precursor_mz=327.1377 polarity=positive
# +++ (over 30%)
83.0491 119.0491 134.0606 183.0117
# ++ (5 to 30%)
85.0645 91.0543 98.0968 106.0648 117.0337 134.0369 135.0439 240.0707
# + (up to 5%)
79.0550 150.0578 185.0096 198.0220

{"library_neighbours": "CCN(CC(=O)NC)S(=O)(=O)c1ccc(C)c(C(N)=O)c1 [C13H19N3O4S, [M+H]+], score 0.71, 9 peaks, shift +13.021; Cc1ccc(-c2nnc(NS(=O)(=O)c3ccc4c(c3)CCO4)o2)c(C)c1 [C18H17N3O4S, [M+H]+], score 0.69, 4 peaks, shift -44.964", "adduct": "[M+H]+", "candidate_formulas": "C15H19F5O2 (-0.3 ppm), C15H22N2O4S (+1.2 ppm), C13H19FN6OS (-6.4 ppm), C15H19FN2O5 (+8.0 ppm), C15H23ClN4S (-8.5 ppm); 53 CHNOPSFCl formulas within 10 ppm", "formula": "C15H22N2O4S", "fragments": "183.0117 C8H7O3S+; 134.0606 C8H8NO+; 119.0491 C8H7O+; 91.0543 C7H7+; 83.0491 C5H7O+", "smiles": "CCN(CC1CCOC1)S(=O)(=O)c1ccc(C)c(C(N)=O)c1", "name": "5-{ethyl[(oxolan-3-yl)methyl]sulfamoyl}-2-methylbenzamide", "instrument": "Bruker timsTOF Pro 2", "collision_energy": "40 eV", "ccs": "170.1"}
